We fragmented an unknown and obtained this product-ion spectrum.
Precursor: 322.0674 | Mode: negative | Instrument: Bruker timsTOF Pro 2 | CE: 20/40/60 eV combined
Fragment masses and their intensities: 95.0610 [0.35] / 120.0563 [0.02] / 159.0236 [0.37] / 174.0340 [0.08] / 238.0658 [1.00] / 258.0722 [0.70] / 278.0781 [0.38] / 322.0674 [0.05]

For [M-H]- the neutral molecule weighs 322.0674 + 1.0073 = 323.0747.
74 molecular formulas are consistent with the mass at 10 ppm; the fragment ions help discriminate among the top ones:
C11H15F2N3O4S -1.4 ppm, 100%
C9H9F4N7O2 -2.2 ppm, 100%
C14H17N3O2S2 -4.8 ppm, 100%
Tied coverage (C11H15F2N3O4S / C9H9F4N7O2). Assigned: C11H15F2N3O4S | -1.4 ppm | RDBE 5
Assigned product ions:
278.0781 C10H14F2N3O2S-, loss of carbon dioxide (CO2)
258.0722 C10H13FN3O2S-, loss of CHFO2
238.0658 C10H12N3O2S-, loss of CH2F2O2
174.0340 C5H8N3O2S-, loss of C6H6F2O2
159.0236 C5H7N2O2S-, loss of C6H7F2NO2
95.0610 C5H7N2-, loss of C6H7F2NO4S
Substructures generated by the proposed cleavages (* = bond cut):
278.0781 *C1CN(S(=O)(=O)c2cn(C)nc2C)CCC1(F)F
174.0340 *N(*)S(=O)(=O)c1cn(C)nc1C
159.0236 *S(=O)(=O)c1cn(C)nc1C
95.0610 *c1cn(C)nc1C
Answer: C11H15F2N3O4S, Cc1nn(C)cc1S(=O)(=O)N1CCC(F)(F)C(C(=O)O)C1
